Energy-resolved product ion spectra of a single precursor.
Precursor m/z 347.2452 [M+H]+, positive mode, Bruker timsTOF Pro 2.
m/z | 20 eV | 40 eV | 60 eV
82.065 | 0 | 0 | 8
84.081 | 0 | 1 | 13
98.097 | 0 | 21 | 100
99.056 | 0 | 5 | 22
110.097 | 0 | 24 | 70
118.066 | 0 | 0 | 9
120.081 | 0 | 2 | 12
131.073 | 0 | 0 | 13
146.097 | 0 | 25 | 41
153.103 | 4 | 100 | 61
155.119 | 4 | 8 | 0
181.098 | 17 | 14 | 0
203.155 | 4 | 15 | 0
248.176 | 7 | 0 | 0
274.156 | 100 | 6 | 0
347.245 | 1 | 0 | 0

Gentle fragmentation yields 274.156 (C15H20N3O2+) as the main ion, while stronger fragmentation makes 98.097 (C6H12N+) the main ion.
fragments: 274.156 C15H20N3O2+, 203.155 C13H19N2+, 181.098 C9H13N2O2+, 153.103 C8H13N2O+, 146.097 C10H12N+, 131.073 C9H9N+, 120.081 C8H10N+, 110.097 C7H12N+
formula: C19H30N4O2
name: 3-tert-butyl-1-{2-[4-(phenylamino)piperidin-1-yl]propanoyl}urea
smiles: CC(C(=O)NC(=O)NC(C)(C)C)N1CCC(Nc2ccccc2)CC1
